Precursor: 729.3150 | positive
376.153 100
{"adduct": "[2M+Na]+", "formula": "C21H23NO4", "precursor_ion": "C42H46N2NaO8+", "rdbe": "11", "instrument": "Bruker timsTOF Pro 2", "collision_energy": "stepped 20/40/60 eV", "ccs": "265.4"}
